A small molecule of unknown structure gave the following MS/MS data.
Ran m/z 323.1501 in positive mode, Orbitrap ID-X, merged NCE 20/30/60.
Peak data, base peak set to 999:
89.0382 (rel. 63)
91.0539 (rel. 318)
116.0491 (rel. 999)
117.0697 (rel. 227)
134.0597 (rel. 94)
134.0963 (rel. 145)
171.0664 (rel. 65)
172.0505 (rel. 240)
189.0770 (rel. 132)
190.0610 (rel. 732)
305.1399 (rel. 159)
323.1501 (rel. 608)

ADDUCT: [M+H]+
FORMULA: C18H18N4O2
SMILES: O=C(NC(CO)Cc1ccccc1)c1cc(-c2ccccn2)n[nH]1
